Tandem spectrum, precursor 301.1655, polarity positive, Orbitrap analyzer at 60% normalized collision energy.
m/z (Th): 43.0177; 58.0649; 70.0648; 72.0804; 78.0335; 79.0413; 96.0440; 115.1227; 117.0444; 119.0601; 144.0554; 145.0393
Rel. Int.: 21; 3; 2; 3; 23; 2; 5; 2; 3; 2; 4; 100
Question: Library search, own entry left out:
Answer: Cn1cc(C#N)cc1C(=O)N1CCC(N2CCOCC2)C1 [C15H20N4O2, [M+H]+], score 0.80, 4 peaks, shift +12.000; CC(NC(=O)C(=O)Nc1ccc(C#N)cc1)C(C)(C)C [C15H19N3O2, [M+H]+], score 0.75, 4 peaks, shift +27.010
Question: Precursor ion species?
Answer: [M+H]+
Question: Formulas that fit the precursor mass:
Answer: C13H24ClF3N2 (+0.7 ppm), C8H24N6O4S (+0.8 ppm), C16H20N4O2 (-1.3 ppm), C11H23F3N4S (-4.4 ppm), C10H26Cl2N6 (-4.6 ppm); 14 CHNOPSFCl formulas within 5 ppm
Question: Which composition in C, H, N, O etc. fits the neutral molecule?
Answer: C16H20N4O2
Question: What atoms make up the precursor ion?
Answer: C16H21N4O2+
Question: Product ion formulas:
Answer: 145.0393 C8H5N2O+, 144.0554 C8H6N3+, 96.0440 C5H6NO+, 78.0335 C5H4N+
Question: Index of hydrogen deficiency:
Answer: 9
Question: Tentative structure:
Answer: c1(C)onc(-c2cccnc2)c1C(=O)N1CCCN(C)CC1
